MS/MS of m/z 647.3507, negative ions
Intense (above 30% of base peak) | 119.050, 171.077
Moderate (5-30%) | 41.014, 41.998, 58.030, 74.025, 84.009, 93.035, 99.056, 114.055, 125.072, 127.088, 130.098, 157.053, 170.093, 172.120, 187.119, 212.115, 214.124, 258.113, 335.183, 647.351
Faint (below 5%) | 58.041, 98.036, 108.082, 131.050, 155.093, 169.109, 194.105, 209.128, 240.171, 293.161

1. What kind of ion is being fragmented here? [M-H]-
2. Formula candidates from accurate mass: C29H51F2N6O6P (+0.6 ppm), C35H50F2N2O7 (-1.0 ppm), C30H48N8O8 (-2.4 ppm); 233 CHNOPSFCl formulas within 5 ppm
3. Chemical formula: C30H48N8O8
4. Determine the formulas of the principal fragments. 171.077 C7H11N2O3-; 127.088 C6H11N2O-; 119.050 C8H7O-
5. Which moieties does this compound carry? carboxylic acid, amide, phenol, alcohol, primary amine, guanidine, benzene ring
6. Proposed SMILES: CC(C)CC(NC(=O)C(Cc1ccc(O)cc1)NC(=O)C(N)CCCN=C(N)N)C(=O)N1CCCC1C(=O)NC(C(=O)O)C(C)O
7. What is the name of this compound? proctolin
8. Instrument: Orbitrap ID-X, MSn scans merged into one pseudo-MS2
9. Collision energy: stepped or merged NCE 20/40/45/60
